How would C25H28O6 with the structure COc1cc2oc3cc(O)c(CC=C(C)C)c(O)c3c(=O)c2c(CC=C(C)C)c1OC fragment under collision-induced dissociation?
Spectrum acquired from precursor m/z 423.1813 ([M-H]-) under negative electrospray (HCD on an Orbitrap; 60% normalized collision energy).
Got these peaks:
307.0240 100
295.0239 70
365.1019 38
393.1336 29 C23H21O6-
353.1022 23 C20H17O6-
375.1229 16 C23H19O5-
350.0787 15
283.0237 12 C15H7O6-
338.0783 10 C19H14O6-
333.0759 9 C20H13O5-
339.0863 6 C19H15O6-
335.0553 6
267.0291 4 C15H7O5-
311.0912 3 C18H15O5-
44.9977 3
319.0590 3 C19H11O5-
175.0760 3
309.0393 3
321.0398 2
284.0329 2 C15H8O6-
